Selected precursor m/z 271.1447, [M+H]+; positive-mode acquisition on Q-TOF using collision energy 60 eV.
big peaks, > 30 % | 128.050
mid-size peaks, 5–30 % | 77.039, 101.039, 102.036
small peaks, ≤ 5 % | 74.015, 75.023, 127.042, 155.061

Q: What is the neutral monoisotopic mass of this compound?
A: 270.1368
Q: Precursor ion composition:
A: C16H19N2O2+
Q: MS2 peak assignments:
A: 128.050 C9H6N+; 77.039 C6H5+
Q: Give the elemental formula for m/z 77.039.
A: C6H5+
Q: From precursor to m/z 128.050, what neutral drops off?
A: C7H13NO2
Q: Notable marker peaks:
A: 77.039 = phenyl
Q: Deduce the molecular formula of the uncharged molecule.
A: C16H18N2O2
Q: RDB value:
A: 9
Q: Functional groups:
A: amide; benzene ring; pyridine; morpholine
Q: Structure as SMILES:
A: CCC1COCCN1C(=O)c1nccc2ccccc12
Q: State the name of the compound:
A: 1-(3-ethylmorpholine-4-carbonyl)isoquinoline
